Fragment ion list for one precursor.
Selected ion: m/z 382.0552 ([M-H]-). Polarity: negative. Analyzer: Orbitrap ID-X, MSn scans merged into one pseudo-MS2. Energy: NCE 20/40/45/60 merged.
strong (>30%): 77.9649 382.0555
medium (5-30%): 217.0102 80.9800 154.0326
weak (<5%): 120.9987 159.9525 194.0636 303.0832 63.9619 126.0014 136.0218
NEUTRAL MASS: 383.0643
PRECURSOR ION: C12H20N3O5S3-
FRAGMENTS: 217.0102 C7H9N2O2S2-, 159.9525 C4H2NO2S2-, 80.9800 C4HS-, 77.9649 NO2S-
FORMULA: C12H21N3O5S3
RDBE: 4
CLASS: Organoheterocyclic compounds / Thienothiazines
GROUPS: methoxy; secondary amine; sulfonamide; thiophene
SMILES: CCNC1CN(CCCOC)S(=O)(=O)c2sc(S(N)(=O)=O)cc21
NAME: Brinzolamide
